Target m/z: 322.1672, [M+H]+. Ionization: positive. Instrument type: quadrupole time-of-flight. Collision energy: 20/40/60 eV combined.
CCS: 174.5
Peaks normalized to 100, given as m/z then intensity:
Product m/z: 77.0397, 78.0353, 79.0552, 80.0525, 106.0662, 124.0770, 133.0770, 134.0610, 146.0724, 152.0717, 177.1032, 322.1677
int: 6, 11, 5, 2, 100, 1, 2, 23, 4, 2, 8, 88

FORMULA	C18H19N5O
SMILES	CCc1cccnc1C(=O)N1CCN(c2cc(C#N)ccn2)CC1
NAME	2-[4-(3-ethylpyridine-2-carbonyl)piperazin-1-yl]pyridine-4-carbonitrile
